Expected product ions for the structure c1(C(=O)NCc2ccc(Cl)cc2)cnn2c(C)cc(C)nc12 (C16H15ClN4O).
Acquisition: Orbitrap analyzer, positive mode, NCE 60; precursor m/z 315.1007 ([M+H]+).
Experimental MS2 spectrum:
78.0336 3
119.0601 2
125.0150 7 <C7H6Cl+>
146.0711 3 <C8H8N3+>
164.0817 4
174.0662 18 <C9H8N3O+>
192.0766 100
